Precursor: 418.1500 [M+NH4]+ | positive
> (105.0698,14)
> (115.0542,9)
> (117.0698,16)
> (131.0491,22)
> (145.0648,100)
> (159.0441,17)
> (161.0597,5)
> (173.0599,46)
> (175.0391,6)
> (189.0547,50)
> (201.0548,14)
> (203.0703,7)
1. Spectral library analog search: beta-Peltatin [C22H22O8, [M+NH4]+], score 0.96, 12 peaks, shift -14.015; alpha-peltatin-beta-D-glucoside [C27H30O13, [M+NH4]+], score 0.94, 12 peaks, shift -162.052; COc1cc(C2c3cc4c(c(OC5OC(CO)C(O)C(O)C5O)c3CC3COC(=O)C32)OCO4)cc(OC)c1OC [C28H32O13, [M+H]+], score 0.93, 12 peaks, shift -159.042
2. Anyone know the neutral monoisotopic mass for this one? 400.1158
3. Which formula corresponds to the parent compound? C21H20O8
4. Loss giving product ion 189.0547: C10H15NO5
5. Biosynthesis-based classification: Shikimates and Phenylpropanoids; Lignans; Arylnaphthalene and aryltetralin lignans
6. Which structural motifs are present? lactone, phenol, methoxy, benzene ring
7. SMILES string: COc1cc(C2c3cc4c(c(O)c3CC3COC(=O)C32)OCO4)cc(OC)c1O
8. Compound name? 4-hydroxy-9-(4-hydroxy-3,5-dimethoxy-phenyl)-5a,6,8a,9-tetrahydro-5H-isobenzofuro[6,5-f][1,3]benzodioxol-8-one
9. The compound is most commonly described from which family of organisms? Berberidaceae
10. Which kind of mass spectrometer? Orbitrap ID-X
11. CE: 60% (normalized)
